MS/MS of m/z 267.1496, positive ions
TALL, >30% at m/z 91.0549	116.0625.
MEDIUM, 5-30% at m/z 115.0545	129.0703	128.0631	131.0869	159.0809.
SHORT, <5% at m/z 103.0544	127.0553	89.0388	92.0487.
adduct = [M+H-NH3]+
formula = C17H21N3O
precursor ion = C17H19N2O+
groups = primary amine, benzene ring
smiles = NC1(c2noc(-c3ccc4c(c3)CCCC4)n2)CCCC1
instrument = Bruker timsTOF Pro 2
collision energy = 60 eV
ccs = 167.2
